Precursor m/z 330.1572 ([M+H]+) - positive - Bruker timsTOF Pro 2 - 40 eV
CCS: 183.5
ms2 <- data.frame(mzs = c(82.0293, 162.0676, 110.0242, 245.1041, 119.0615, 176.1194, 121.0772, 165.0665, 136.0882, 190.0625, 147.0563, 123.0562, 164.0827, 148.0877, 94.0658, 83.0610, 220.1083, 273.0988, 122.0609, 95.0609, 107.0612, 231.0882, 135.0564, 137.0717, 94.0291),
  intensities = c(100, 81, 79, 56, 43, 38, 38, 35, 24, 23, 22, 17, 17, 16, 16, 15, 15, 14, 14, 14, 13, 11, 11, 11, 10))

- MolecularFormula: C16H19N5O3
- Annotated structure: Cc1cc(C(=O)NC2CC(=O)N(C3CC3)C2c2ccnn2C)on1
